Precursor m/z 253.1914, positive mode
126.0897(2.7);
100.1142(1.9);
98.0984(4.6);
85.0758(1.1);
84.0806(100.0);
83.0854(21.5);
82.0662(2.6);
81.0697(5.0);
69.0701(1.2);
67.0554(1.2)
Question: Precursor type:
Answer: [M+H-H2O]+
Question: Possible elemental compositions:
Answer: C14H26N2O3 (+1.3 ppm), C7H23FN8O2 (+7.0 ppm), C12H23FN6 (-7.9 ppm), C14H26F4 (-8.8 ppm)
Question: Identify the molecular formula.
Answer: C14H26N2O3
Question: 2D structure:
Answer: CCC(CC)(CNC(=O)N1CCCC1(C)C)C(=O)O
Question: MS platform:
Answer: Bruker timsTOF Pro 2
Question: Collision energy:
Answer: 60 eV
Question: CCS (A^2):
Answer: 158.2
